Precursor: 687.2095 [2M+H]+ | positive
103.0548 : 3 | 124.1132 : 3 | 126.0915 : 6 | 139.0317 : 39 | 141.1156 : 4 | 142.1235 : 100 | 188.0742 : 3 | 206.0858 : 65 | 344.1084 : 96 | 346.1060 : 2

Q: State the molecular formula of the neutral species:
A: C16H22ClNO3S
Q: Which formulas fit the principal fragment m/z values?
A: 344.1084 C16H23ClNO3S+, 206.0858 C8H16NO3S+, 188.0742 C8H14NO2S+, 142.1235 C8H16NO+, 141.1156 C8H15NO+, 126.0915 C7H12NO+
Q: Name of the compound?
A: 2-[1-(4-chlorophenyl)ethanesulfonyl]-1-(4-methylpiperidin-1-yl)ethan-1-one
Q: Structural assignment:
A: CC1CCN(C(=O)CS(=O)(=O)C(C)c2ccc(Cl)cc2)CC1
Q: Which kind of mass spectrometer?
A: Bruker timsTOF Pro 2
Q: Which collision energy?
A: 20/40/60 eV combined
Q: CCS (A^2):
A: 254.2
